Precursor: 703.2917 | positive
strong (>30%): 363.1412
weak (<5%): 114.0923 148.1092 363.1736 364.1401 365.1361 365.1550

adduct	[2M+Na]+
formula	C16H19F3N4O
smiles	Cc1ccc(CNC(=O)c2cnn(CC(F)(F)F)c2)c(N(C)C)c1
instrument	Bruker timsTOF Pro 2
collision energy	stepped 20/40/60 eV
ccs	254.7
